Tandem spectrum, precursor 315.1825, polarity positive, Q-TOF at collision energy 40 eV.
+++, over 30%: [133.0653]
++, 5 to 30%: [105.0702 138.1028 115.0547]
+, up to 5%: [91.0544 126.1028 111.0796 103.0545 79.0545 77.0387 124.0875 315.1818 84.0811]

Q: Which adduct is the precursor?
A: [M+H]+
Q: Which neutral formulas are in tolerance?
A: C11H28Cl2N6 (-0.1 ppm), C9H24ClFN8O (+2.1 ppm), C8H24FN8O2P (+2.7 ppm), C17H22N4O2 (+3.0 ppm); 28 CHNOPSFCl formulas within 10 ppm
Q: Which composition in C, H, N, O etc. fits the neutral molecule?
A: C17H22N4O2
Q: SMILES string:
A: CC(C)c1nnc(CNC(=O)C2OCCc3ccccc32)n1C
